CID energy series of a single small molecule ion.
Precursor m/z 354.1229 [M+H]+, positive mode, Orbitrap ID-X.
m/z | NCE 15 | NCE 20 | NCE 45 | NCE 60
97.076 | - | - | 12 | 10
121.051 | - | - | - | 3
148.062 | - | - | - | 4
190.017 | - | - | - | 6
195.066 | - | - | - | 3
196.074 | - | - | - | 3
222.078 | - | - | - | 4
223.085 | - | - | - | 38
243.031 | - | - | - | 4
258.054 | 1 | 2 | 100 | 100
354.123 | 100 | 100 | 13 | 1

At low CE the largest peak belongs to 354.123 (C17H17ClN7+); by high CE, 258.054 (C12H9ClN5+) is largest.
1. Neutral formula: C17H16ClN7
2. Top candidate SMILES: Cc1cc(C)n(-c2nc(Nc3ccc(Cl)cc3)c3ncn(C)c3n2)n1
